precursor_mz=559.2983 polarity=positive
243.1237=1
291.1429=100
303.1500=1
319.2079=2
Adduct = [2M+Na]+
Neutral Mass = 268.1535
Formula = C12H20N4O3
Fragments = 291.1429 C12H20N4NaO3+
Instrument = Bruker timsTOF Pro 2
Collision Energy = 20 eV
Ccs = 250.3
